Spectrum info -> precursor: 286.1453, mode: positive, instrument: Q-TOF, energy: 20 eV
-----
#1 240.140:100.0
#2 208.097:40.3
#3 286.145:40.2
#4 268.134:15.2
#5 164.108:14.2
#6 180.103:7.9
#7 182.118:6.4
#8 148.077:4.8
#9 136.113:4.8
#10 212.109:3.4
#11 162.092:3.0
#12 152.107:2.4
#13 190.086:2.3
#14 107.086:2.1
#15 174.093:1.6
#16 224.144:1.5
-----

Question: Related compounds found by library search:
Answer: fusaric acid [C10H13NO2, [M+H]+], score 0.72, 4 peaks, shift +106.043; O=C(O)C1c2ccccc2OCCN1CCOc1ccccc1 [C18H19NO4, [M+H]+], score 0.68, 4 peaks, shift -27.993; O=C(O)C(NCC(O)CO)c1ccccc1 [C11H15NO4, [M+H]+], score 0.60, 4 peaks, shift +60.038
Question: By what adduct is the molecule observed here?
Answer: [M+H-H2O]+
Question: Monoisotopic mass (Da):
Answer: 303.1482
Question: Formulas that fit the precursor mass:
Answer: C14H22FNO5 (+1.3 ppm), C12H19F2N5O2 (-6.9 ppm), C11H22N5O3P (+8.5 ppm), C12H21F4NO3 (+9.3 ppm); 22 CHNOPSFCl formulas within 10 ppm
Question: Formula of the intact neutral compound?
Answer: C14H22FNO5
Question: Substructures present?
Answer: carboxylic acid; alcohol; carbamate; piperidine
Question: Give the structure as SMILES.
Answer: C(=O)(OCCCF)N1CCCC(O)(C2(C(=O)O)CCC2)C1
